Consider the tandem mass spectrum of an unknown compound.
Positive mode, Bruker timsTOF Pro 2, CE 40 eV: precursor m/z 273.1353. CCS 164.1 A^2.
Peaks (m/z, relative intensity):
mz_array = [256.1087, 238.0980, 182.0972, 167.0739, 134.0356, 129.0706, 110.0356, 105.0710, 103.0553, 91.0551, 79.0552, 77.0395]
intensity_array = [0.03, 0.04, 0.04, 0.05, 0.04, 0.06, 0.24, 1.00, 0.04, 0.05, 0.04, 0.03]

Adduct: [M+H]+
Formula: C14H16N4O2
Smiles: CC(CC(=O)Nc1cc(C(N)=O)n[nH]1)c1ccccc1
